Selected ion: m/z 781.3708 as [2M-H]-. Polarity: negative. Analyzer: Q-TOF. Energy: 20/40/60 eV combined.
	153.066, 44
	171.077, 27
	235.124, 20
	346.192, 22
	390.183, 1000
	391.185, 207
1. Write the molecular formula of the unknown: C23H25N3O3
2. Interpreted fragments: 390.183 C23H24N3O3-, 153.066 C7H9N2O2-
3. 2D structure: O=C(CN1CCCC1C(=O)O)NCC(c1ccccc1)c1c[nH]c2ccccc12
4. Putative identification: (2R)-1-({[2-(1H-indol-3-yl)-2-phenylethyl]carbamoyl}methyl)pyrrolidine-2-carboxylic acid
